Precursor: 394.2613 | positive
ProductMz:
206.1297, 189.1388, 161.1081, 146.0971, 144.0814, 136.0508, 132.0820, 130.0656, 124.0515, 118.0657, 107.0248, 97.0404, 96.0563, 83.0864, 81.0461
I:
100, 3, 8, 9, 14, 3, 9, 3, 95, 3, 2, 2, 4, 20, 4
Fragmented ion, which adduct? [M+H]+
Elemental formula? C23H31N5O
The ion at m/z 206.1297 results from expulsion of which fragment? C12H16N2
Propose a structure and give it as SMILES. Cn1cc(NC(=O)N2CCCN3c4ccccc4CC3C2)c(C2CCCCC2)n1
Identify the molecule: N-(3-cyclohexyl-1-methyl-1H-pyrazol-4-yl)-1H,2H,3H,4H,5H,11H,11aH-[1,4]diazepino[1,2-a]indole-2-carboxamide
Instrument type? Bruker timsTOF Pro 2
Which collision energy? 60 eV
Collision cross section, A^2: 195.7
